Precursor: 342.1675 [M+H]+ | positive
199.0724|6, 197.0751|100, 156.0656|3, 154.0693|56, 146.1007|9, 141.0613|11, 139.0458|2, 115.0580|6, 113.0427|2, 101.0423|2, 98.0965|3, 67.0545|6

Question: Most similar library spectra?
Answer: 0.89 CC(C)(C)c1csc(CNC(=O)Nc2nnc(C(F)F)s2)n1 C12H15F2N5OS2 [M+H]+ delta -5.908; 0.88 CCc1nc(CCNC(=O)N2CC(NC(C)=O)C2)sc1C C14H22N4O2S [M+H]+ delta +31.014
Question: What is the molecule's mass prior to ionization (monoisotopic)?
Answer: 341.1596
Question: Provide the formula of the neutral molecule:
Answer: C16H27N3OS2
Question: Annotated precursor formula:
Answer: C16H28N3OS2+
Question: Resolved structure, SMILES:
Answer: CCc1nc(CCNC(=O)N(C)C2CCC(SC)C2)sc1C
Question: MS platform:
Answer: Bruker timsTOF Pro 2
Question: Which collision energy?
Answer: 40 eV
Question: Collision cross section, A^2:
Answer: 182.9
